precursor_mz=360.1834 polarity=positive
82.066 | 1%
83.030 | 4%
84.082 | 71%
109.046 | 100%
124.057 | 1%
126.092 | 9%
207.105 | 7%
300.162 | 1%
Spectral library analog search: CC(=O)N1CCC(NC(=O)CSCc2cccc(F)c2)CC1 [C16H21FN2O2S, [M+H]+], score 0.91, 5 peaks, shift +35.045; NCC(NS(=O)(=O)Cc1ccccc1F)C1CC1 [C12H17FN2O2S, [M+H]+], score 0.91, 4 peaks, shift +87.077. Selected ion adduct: [M+H]+. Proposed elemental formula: C18H22FN5O2. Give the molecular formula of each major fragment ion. 207.105 C10H12FN4+; 126.092 C7H12NO+; 109.046 C7H6F+; 84.082 C5H10N+. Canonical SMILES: CC(=O)N1CCC(C)(C(=O)Nc2nnn(Cc3ccccc3F)c2C)C1. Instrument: Bruker timsTOF Pro 2. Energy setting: 40 eV. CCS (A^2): 182.2.
